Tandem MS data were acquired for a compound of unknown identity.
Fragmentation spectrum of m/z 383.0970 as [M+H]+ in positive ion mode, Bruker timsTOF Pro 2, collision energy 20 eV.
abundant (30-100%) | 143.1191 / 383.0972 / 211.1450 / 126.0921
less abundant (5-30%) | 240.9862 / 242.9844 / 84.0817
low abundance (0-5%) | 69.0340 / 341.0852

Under [M+H]+, neutral M equals 383.0970 - 1.0073 = 382.0897 Da.
Allowing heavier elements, C17H23BrN2O3 fits at +1.4 ppm (RDBE 7).
Diagnostic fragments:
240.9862 C10H10BrO2+, loss of C7H14N2O
211.1450 C11H19N2O2+, loss of C6H5BrO
143.1191 C7H15N2O+, loss of C10H9BrO2
126.0921 C7H12NO+, loss of C10H12BrNO2
84.0817 C5H10N+, loss of C12H14BrNO3; tetrahydropyridinium (piperidine type)
Compound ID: N-(1-acetylpiperidin-4-yl)-4-(4-bromophenoxy)butanamide; molecular formula C17H23BrN2O3; SMILES N1(C(C)=O)CCC(NC(=O)CCCOc2ccc(Br)cc2)CC1
